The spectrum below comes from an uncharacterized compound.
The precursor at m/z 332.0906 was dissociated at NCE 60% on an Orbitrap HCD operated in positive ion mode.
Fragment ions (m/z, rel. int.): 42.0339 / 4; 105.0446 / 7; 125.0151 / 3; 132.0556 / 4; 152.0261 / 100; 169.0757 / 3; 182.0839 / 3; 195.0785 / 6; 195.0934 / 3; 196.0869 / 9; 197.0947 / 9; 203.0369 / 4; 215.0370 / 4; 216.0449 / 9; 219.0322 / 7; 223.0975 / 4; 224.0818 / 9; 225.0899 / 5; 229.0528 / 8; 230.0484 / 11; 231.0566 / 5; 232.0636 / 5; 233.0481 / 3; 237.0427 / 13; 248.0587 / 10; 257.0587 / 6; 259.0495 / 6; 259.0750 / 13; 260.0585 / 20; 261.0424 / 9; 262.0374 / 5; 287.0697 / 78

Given [M+H]+, one obtains M = 332.0906 - 1.0073 = 331.0833 Da.
Accurate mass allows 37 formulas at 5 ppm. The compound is C15H14ClN5O2 (-0.8 ppm, 11 rings plus double bonds).
Interpreting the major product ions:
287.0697 C14H12ClN4O+, loss of formamide (or NH3 + CO) (CH3NO)
259.0750 C13H12ClN4+, loss of C2H3NO2
257.0587 C13H10ClN4+, loss of C2H5NO2
224.0818 C13H10N3O+, loss of C2H5ClN2O
42.0339 C2H4N+, loss of C13H11ClN4O2
Parts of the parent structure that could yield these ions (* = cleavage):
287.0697 *Cn1nc(C)c2c(C)n(-c3ccccc3Cl)nc2c1=O
Answer: C15H14ClN5O2, C(N)(=O)Cn1nc(C)c2c(C)n(-c3ccccc3Cl)nc2c1=O
Caveat: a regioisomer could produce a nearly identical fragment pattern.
